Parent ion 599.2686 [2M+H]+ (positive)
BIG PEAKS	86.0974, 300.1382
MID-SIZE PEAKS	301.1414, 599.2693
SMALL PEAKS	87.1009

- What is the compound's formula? C13H21N3O3S
- Top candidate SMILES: Cc1cc(NC(=O)C(N)C(C)(C)C)cc(S(N)(=O)=O)c1
- Which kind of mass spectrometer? Bruker timsTOF Pro 2
- Collision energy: 20/40/60 eV combined
- Collision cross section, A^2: 234.1
